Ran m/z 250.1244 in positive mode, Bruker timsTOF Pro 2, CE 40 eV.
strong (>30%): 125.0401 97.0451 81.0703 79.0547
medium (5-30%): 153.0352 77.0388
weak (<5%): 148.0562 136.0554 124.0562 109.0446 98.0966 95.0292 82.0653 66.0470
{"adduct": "[M+H]+", "neutral_mass": "249.1165", "precursor_ion": "C14H17FNO2+", "fragments": "153.0352 C8H6FO2+; 125.0401 C7H6FO+; 97.0451 C6H6F+; 81.0703 C6H9+; 79.0547 C6H7+", "diagnostic_ions": "109.0446 = fluorobenzyl, 77.0388 = phenyl", "formula": "C14H16FNO2", "rdbe": "7", "groups": "carboxylic acid, tertiary amine, benzene ring, pyrrolidine, aryl fluoride", "smiles": "CC12CC(CN1C(C(=O)O)c1ccc(F)cc1)C2"}
